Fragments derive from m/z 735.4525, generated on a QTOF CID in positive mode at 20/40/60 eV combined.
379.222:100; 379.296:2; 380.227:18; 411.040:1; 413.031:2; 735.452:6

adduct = [2M+Na]+
neutral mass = 356.2325
formula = C19H28N6O
precursor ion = C38H56N12NaO2+
